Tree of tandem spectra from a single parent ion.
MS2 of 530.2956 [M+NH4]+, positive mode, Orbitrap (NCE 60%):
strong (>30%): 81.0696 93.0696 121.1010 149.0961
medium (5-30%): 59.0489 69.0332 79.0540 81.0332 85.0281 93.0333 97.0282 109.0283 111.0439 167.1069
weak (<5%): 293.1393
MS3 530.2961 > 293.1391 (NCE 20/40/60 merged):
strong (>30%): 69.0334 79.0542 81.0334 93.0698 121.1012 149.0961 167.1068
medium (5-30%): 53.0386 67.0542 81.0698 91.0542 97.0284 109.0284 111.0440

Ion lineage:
C26H44NO10+ -(C10H23NO5)-> C16H21O5+
Q: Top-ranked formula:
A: C26H40O10
Q: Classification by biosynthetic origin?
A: Terpenoids; Sesquiterpenoids
Q: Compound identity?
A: Cuniloside B
Q: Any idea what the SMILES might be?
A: CC(C)(O)C1CC=C(C(=O)OCC2OC(OC(=O)C3=CCC(C(C)(C)O)CC3)C(O)C(O)C2O)CC1
Q: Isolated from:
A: Eucalyptus globulus, Eucalyptus polybractea, among others
